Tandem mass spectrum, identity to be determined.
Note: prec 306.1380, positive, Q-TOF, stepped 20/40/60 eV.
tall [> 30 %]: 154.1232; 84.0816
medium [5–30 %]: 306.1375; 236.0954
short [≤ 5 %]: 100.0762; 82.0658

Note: [M+H]+ assumed; M = 306.1380 - 1.0073 = 305.1307 Da.
Neutral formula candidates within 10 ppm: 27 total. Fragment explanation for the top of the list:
C14H19N5OS -1.0 ppm, 100%
C15H25Cl2NO -2.0 ppm, 100%
C16H20ClN3O +4.0 ppm, 100%
Fragment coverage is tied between C16H20ClN3O and C14H19N5OS; the assignment is C16H20ClN3O (+4.0 ppm, RDBE 8).
Subformula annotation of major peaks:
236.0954 C12H15ClN3+, loss of C4H6O
154.1232 C9H16NO+, loss of C7H5ClN2
84.0816 C5H10N+, loss of C11H11ClN2O; tetrahydropyridinium (piperidine type)
Bond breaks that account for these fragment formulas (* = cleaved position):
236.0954 *N1CCC(Nc2cccc(Cl)c2C#N)CC1
154.1232 *C1CCN(C(=O)CCC)CC1
84.0816 *C1CCN(*)CC1
Conclusion: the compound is Clc1cccc(NC2CCN(C(=O)CCC)CC2)c1C#N, formula C16H20ClN3O.
